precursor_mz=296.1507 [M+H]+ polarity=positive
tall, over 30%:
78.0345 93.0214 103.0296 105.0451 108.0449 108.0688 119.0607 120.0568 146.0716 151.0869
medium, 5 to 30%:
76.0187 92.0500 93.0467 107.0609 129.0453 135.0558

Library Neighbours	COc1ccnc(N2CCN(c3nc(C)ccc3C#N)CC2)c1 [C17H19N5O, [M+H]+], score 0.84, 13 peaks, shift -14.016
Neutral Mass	295.1433
Formula	C16H17N5O
Rdbe	11
Groups	methoxy; nitrile; pyridine; piperazine
Smiles	C1CN(c2ncccc2C#N)CCN1c1cc(OC)ccn1
Instrument	Bruker timsTOF Pro 2
Collision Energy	60 eV
Ccs	169.2
